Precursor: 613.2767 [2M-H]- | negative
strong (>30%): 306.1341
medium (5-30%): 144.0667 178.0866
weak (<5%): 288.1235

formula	C16H21NO5
precursor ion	C32H41N2O10-
fragments	306.1341 C16H20NO5-, 178.0866 C10H12NO2-, 144.0667 C6H10NO3-
groups	carboxylic acid, amide, alcohol, methoxy, benzene ring, piperidine
smiles	OC1(C(=O)O)CCN(C(=O)C(C)c2cccc(OC)c2)CC1
name	4-hydroxy-1-[2-(3-methoxyphenyl)propanoyl]piperidine-4-carboxylic acid
instrument	Bruker timsTOF Pro 2
collision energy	60 eV
ccs	243.9
